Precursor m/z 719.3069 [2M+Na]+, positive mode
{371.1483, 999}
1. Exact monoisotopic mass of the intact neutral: 348.1586
2. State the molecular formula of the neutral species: C20H20N4O2
3. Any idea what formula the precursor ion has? C40H40N8NaO4+
4. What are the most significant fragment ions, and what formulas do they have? 371.1483 C20H20N4NaO2+
5. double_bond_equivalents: 13
6. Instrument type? Bruker timsTOF Pro 2
7. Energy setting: 20 eV
8. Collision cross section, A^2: 259.3
